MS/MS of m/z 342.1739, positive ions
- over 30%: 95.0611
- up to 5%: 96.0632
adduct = [M+H]+
formula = C18H20FN5O
smiles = C1C(F)CN(Cc2ccnn2C)C1CNC(=O)c1ccc(C#N)cc1
instrument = Bruker timsTOF Pro 2
collision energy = 40 eV
ccs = 184.3
